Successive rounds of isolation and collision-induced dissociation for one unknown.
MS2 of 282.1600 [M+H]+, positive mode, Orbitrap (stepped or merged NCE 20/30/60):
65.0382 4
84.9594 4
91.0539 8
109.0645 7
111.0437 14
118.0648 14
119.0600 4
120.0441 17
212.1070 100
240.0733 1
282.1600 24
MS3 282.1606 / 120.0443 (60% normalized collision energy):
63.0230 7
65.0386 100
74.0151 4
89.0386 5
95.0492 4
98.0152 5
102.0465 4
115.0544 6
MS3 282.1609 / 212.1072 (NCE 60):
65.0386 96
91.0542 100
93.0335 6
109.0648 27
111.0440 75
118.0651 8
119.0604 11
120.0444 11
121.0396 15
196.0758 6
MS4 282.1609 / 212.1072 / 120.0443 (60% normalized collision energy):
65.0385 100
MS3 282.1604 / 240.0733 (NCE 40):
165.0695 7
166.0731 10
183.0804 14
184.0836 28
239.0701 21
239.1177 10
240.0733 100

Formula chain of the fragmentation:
C17H20N3O+, minus C10H14N2 gives C7H6NO+
C17H20N3O+, minus C3H6N2 gives C14H14NO+, minus C7H8 gives C7H6NO+
Q: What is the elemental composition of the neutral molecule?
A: C17H19N3O
Q: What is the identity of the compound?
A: phentolamine
Q: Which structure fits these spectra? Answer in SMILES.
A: Cc1ccc(N(CC2=NCCN2)c2cccc(O)c2)cc1
